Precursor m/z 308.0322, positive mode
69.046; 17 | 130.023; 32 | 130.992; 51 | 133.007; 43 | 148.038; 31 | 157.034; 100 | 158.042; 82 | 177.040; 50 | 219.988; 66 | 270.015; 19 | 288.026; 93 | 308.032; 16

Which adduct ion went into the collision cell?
[M+H]+
Proposed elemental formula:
C10H8F3N3O3S
Proposed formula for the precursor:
C10H9F3N3O3S+
Fragment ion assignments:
288.026 C10H8F2N3O3S+, 219.988 C7H4F2NO3S+, 158.042 C7H6F2NO+
Key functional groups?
phenol; aniline nitrogen; sulfonamide; benzene ring; pyrazole; trifluoromethyl
Compound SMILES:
c1(C(F)(F)F)ccc(O)c(NS(=O)(=O)c2cn[nH]c2)c1
MS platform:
Bruker timsTOF Pro 2
Collision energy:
20/40/60 eV combined
Collision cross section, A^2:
170.1
